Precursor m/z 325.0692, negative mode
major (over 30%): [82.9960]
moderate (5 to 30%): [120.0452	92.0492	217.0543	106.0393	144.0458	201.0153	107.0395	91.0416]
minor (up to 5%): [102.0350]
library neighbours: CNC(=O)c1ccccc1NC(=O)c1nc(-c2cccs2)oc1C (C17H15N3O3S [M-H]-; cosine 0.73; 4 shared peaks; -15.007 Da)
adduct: [M-H]-
neutral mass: 326.0759
formula: C14H18N2O3S2
smiles: COc1cc(NCc2ccsc2)ccc1S(=O)(=O)N(C)C
name: 2-methoxy-N,N-dimethyl-4-{[(thiophen-3-yl)methyl]amino}benzene-1-sulfonamide
instrument: Bruker timsTOF Pro 2
collision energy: 60 eV
ccs: 177.2
